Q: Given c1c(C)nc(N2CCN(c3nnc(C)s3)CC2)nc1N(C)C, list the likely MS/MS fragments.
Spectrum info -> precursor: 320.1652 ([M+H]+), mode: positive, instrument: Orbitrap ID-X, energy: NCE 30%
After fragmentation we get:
>30%: m/z 144.0805 177.0910
5-30%: m/z 159.0803 212.1071 121.0643
<5%: m/z 179.1065
